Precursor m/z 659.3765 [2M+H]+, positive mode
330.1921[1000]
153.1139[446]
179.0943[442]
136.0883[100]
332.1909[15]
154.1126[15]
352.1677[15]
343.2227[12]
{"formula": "C17H23N5O2", "smiles": "C1CCc2nnc(CNC(=O)NC(CO)Cc3ccccc3)n2C1", "instrument": "Bruker timsTOF Pro 2", "collision_energy": "stepped 20/40/60 eV", "ccs": "245.1"}
